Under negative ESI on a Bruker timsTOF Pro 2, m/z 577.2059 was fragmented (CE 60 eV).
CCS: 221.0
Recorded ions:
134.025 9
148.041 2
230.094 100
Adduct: [2M-H]-
Formula: C14H15N3O4
Name: 2-[3-(1,3-dimethyl-1H-pyrazole-5-amido)phenoxy]acetic acid
Smiles: Cc1cc(C(=O)Nc2cccc(OCC(=O)O)c2)n(C)n1
